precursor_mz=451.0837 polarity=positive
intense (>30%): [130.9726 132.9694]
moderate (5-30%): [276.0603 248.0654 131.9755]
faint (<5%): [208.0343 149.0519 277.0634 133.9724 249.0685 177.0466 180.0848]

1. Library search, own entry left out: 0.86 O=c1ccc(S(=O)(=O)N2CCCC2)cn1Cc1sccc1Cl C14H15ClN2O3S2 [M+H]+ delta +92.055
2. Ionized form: [M+H]+
3. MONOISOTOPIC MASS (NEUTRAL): 450.0751
4. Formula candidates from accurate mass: C18H17F3O10 (-2.1 ppm), C20H20ClFN4OS2 (+2.9 ppm), C11H17F3N6O8S (-3.7 ppm), C14H18F4N2O8S (+9.8 ppm); 380 CHNOPSFCl formulas within 10 ppm
5. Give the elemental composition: C20H20ClFN4OS2
6. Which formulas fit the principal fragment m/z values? 276.0603 C13H11FN3OS+, 208.0343 C9H7FN3S+
7. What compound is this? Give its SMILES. CCN(Cc1ccc(Cl)s1)C(=O)CSc1nnc(-c2ccccc2F)n1C1CC1
8. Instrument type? Bruker timsTOF Pro 2
9. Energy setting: 40 eV
10. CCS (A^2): 199.8
